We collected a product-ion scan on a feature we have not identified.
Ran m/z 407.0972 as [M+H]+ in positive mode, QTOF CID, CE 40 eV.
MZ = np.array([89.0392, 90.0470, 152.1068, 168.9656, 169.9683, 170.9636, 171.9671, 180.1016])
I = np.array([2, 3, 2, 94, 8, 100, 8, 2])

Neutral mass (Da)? 406.0892. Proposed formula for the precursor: C19H24BrN2O3+. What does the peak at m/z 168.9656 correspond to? C7H6Br+. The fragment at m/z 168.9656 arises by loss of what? C12H18N2O3. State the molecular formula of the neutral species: C19H23BrN2O3. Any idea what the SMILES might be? CN(Cc1ccc(Br)cc1)C(=O)CN1C(=O)CC2(CCCCC2)C1=O. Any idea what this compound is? N-[(4-bromophenyl)methyl]-2-{1,3-dioxo-2-azaspiro[4.5]decan-2-yl}-N-methylacetamide.
